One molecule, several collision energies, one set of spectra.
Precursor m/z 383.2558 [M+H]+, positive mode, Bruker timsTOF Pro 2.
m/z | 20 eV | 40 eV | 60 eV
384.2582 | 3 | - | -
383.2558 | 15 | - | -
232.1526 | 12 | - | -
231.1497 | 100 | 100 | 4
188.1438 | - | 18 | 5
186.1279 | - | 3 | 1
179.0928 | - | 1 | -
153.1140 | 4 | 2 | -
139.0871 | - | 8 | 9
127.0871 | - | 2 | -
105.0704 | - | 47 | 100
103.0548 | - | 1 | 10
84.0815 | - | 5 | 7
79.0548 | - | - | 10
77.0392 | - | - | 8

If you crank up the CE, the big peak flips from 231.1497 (C14H19N2O+) to 105.0704 (C8H9+).
Fragments	231.1497 C14H19N2O+, 188.1438 C13H18N+, 105.0704 C8H9+
Formula	C21H30N6O
Smiles	c1ncn(C2CCCN(C(=O)NC3CCN(CCc4ccccc4)CC3)C2)n1
